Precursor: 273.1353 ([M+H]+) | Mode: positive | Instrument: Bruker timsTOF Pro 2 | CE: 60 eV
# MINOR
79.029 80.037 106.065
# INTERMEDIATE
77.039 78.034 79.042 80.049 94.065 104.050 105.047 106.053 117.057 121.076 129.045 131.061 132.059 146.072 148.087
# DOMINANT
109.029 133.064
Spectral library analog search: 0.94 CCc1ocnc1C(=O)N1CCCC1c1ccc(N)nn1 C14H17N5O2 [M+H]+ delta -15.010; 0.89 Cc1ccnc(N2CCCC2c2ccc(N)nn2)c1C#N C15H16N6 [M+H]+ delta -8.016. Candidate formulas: C14H16N4O2 (+2.6 ppm), C14H24OS2 (+4.3 ppm), C6H21ClN8S (-6.7 ppm), C9H22FN2O4P (-7.7 ppm), C7H21FN6S2 (+10.0 ppm); 20 CHNOPSFCl formulas within 10 ppm. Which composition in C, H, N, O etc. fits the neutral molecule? C14H16N4O2. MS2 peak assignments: 146.072 C8H8N3+; 109.029 C6H5O2+; 106.053 C6H6N2+. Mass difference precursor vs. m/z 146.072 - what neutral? C6H9NO2. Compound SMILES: Cc1ccoc1C(=O)N1CCCC1c1ccc(N)nn1.
